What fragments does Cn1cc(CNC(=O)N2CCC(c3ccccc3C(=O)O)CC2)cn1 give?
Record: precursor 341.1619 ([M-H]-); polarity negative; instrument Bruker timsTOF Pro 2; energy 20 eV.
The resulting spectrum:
136.0514 | 6% (C6H6N3O-); 204.1029 | 100% (C12H14NO2-); 297.1727 | 9% (C17H21N4O-); 341.1617 | 55% (C18H21N4O3-)
Ion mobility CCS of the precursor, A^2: 178.9
